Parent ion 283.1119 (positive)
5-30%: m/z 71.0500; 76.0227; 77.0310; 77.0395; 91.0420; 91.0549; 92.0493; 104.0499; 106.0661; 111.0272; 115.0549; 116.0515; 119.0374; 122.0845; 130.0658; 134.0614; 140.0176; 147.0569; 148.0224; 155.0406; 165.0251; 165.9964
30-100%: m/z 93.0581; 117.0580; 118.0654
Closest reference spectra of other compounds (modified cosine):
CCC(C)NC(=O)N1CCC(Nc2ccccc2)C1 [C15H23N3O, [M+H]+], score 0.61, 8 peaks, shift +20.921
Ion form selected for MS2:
[M+H]+
Candidate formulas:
C13H18N2O3S (+2.9 ppm), C18H15FO2 (-3.5 ppm), C10H22N2O3S2 (-9.1 ppm); 31 CHNOPSFCl formulas within 10 ppm
Give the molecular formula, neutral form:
C13H18N2O3S
Which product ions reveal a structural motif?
77.0395 = phenyl
Structural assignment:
S(C)(=O)(=NC)c1cccc(NC(=O)C2CCCO2)c1
MS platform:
Bruker timsTOF Pro 2
Energy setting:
60 eV
Collision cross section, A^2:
167.8
